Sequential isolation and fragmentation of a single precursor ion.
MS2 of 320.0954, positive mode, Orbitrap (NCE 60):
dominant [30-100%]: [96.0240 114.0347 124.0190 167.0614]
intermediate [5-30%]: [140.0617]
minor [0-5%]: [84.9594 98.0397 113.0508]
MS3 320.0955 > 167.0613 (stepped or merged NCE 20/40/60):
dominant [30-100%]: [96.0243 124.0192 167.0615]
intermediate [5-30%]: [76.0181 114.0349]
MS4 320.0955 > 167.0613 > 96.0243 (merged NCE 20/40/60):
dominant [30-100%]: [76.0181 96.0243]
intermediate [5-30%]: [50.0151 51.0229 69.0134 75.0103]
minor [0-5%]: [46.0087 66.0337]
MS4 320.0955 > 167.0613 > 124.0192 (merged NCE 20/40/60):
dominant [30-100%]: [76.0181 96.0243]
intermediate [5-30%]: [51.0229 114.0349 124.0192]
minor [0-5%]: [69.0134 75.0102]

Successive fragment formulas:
C14H12F2N5O2+ -(C6H4FN3O)-> C8H8FN2O+ -(C3H5NO)-> C5H3FN+
C14H12F2N5O2+ -(C6H4FN3O)-> C8H8FN2O+ -(C2H5N)-> C6H3FNO+
1. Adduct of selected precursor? [M+H]+
2. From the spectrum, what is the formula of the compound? C14H11F2N5O2
3. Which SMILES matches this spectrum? O=C(c1cncc(F)c1)N1CCN(c2ncc(F)cn2)C(=O)C1
